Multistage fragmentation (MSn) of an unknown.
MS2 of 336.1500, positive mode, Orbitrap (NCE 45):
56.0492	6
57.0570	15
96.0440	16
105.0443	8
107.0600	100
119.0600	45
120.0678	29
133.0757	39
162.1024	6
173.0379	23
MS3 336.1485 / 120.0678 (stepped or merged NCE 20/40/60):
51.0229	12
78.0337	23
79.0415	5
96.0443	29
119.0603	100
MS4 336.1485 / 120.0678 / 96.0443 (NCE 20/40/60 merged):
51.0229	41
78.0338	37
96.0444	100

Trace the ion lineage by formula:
C15H22N5O2S+, minus C8H14N3O2S gives C7H8N2+
1. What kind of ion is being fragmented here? [M+H]+
2. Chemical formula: C15H21N5O2S
3. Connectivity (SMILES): Cc1nn(C)c(C)c1S(=O)(=O)N(C)C1CN(c2ccccn2)C1
